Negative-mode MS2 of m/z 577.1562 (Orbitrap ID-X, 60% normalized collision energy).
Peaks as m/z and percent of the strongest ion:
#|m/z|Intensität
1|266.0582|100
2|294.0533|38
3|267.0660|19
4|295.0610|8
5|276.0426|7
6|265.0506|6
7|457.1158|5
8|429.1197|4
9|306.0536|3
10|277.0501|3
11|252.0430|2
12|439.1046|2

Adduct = [M-H]-
Formula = C27H30O14
Class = Phenylpropanoids and polyketides / Isoflavonoids
Smiles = O=c1c(-c2ccc(OC3OC(CO)C(O)C(O)C3O)cc2)coc2c(C3OC(CO)C(O)C(O)C3O)c(O)ccc12
